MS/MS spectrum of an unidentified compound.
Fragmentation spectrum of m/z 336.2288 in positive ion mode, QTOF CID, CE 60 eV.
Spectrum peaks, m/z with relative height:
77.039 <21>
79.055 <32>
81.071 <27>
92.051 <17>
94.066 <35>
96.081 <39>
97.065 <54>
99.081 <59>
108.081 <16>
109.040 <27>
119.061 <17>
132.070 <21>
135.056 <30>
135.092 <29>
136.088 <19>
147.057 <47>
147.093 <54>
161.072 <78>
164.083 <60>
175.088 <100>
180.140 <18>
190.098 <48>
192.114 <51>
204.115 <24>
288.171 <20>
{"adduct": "[M+H]+", "neutral_mass": "335.2209", "precursor_ion": "C18H30N3O3+", "fragments": "192.114 C10H14N3O+; 190.098 C10H12N3O+; 175.088 C10H11N2O+; 161.072 C9H9N2O+; 147.093 C9H11N2+; 147.057 C8H7N2O+; 99.081 C6H11O+; 97.065 C6H9O+", "formula": "C18H29N3O3", "rdbe": "6", "groups": "ester, tertiary amine, piperidine, imidazole", "smiles": "c1(C(=O)OCC)[nH]c(C2CCN(CC3CCOCC3)CC2)nc1C", "name": "ethyl 4-methyl-2-{1-[(oxan-4-yl)methyl]piperidin-4-yl}-1H-imidazole-5-carboxylate"}
